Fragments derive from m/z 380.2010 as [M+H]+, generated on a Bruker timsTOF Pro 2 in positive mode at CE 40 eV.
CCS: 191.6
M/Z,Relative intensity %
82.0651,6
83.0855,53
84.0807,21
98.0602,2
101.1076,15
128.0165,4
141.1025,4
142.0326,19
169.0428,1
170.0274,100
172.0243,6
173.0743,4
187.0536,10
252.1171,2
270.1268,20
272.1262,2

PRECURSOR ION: C19H30N3O3S+
DIAGNOSTIC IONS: 84.0807 = tetrahydropyridinium (piperidine type)
FORMULA: C19H29N3O3S
RDBE: 7
SMILES: Cc1nc(SCC(=O)NC2CCN(C(=O)C3CCCCC3)CC2)oc1C
